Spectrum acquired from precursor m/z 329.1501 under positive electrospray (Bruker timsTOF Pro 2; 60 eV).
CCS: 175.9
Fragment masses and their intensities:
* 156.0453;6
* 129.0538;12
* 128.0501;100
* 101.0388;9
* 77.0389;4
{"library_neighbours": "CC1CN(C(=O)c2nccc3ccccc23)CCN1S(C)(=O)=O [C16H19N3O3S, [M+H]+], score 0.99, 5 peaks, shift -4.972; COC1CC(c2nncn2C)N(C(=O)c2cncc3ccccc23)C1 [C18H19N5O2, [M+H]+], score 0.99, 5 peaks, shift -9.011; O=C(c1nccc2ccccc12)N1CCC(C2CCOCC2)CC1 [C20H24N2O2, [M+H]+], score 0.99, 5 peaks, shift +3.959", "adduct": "[M+H]+", "candidate_formulas": "C18H20N2O4 (+1.6 ppm), C15H21FN2O5 (-1.9 ppm), C10H24N4O6S (+3.6 ppm), C16H25FN2S2 (-4.6 ppm), C14H16N8O2 (+9.8 ppm); 49 CHNOPSFCl formulas within 10 ppm", "formula": "C18H20N2O4", "fragments": "156.0453 C10H6NO+, 128.0501 C9H6N+, 77.0389 C6H5+", "smiles": "O=C(O)CCN(CC1CCCO1)C(=O)c1cncc2ccccc12"}
